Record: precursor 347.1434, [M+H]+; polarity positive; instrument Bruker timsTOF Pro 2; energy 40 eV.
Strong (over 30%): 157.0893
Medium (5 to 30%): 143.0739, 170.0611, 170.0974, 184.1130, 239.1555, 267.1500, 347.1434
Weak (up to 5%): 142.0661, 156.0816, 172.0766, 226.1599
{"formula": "C18H22N2O3S", "name": "6-[2-(methanesulfonylmethyl)piperidine-1-carbonyl]-2-methylquinoline", "smiles": "C1CCCC(CS(C)(=O)=O)N1C(=O)c1ccc2nc(C)ccc2c1"}
